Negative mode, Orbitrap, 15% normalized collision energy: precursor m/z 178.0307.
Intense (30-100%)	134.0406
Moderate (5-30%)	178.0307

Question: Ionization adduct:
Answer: [M-H]-
Question: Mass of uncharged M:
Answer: 179.0383
Question: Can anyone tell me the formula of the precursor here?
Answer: C9H5FNO2-
Question: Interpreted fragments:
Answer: 134.0406 C8H5FN-
Question: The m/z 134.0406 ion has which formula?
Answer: C8H5FN-
Question: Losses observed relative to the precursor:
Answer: CO2 (carbon dioxide) to 134.0406
Question: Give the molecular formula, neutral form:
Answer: C9H6FNO2
Question: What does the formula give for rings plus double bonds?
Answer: 7
Question: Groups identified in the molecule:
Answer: carboxylic acid, benzene ring, indole, aryl fluoride
Question: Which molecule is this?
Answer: 5-Fluoroindole-2-carboxylic acid
Question: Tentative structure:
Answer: O=C(O)c1cc2cc(F)ccc2[nH]1
